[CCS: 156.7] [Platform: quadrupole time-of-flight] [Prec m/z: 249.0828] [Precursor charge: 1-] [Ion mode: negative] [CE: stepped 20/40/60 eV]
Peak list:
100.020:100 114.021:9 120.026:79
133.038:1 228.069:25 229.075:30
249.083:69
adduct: [M-H-H2O]-
formula: C16H13FN2O
fragments: 120.026 C7H3FN-; 114.021 C7H2N2-; 100.020 C7H2N-
smiles: N#Cc1ccc(NC2c3ccccc3CC2O)c(F)c1
